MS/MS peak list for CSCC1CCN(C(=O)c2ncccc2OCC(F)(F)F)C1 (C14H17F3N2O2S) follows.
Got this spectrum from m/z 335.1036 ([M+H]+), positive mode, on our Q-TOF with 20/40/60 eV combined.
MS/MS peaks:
176.0325 100
335.1043 88
204.0273 29
156.0262 27
84.0246 20
96.0248 17
78.0339 8
112.0198 7
128.0312 6
133.0686 4
CCS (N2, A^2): 168.8
